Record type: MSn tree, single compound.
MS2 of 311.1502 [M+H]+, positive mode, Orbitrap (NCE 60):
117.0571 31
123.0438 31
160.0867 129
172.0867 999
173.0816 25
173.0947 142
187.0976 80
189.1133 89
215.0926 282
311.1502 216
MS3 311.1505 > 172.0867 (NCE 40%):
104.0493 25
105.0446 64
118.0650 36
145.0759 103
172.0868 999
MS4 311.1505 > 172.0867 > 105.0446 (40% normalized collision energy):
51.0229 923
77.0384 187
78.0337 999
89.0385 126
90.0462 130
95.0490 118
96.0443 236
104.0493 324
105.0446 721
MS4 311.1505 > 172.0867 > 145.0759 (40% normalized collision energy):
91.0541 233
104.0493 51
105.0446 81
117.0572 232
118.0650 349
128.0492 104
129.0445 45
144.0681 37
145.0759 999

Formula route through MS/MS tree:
C17H19N4O2+ -(C7H9NO2)-> C10H10N3+ -(CHN)-> C9H9N2+
Formula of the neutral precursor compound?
C17H18N4O2
Assigned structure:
C(NC(=O)c1cc(C)oc1C)c1cc(-c2ccncc2)nn1C
